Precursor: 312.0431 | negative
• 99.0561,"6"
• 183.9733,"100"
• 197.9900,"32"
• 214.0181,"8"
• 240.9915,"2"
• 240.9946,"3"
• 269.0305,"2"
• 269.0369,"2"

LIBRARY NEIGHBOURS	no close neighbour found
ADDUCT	[M-H]-
FORMULA	C12H13Cl2N5O
SMILES	CCNC(=O)Cn1nnc(Cc2ccc(Cl)c(Cl)c2)n1
INSTRUMENT	Bruker timsTOF Pro 2
COLLISION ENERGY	40 eV
CCS	169.4
